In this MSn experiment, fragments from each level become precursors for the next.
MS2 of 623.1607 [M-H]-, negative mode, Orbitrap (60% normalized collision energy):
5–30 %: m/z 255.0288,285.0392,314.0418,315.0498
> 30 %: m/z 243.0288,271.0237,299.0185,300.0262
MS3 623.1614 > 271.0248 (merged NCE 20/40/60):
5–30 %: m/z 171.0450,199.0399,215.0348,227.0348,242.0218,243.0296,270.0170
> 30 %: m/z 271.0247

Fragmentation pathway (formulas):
C28H31O16- -(C14H24O10)-> C14H7O6-
1. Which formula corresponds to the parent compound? C28H32O16
2. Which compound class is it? Flavonoids / Flavonoid glycosides
3. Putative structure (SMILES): COc1cc(-c2oc3cc(O)cc(O)c3c(=O)c2OC2OC(COC3OC(C)C(O)C(O)C3O)C(O)C(O)C2O)ccc1O
4. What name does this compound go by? Narcissoside
